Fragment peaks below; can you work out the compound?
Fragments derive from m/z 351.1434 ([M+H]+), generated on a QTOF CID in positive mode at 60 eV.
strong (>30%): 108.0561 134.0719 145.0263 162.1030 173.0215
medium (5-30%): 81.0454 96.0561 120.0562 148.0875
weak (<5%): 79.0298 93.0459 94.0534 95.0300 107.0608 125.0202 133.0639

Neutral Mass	350.1354
Fragments	173.0215 C8H4F3O+, 145.0263 C7H4F3+, 108.0561 C5H6N3+
Formula	C17H17F3N4O
Rdbe	10
Smiles	O=C(NCC1CCCN1c1cccnn1)c1cccc(C(F)F)c1F
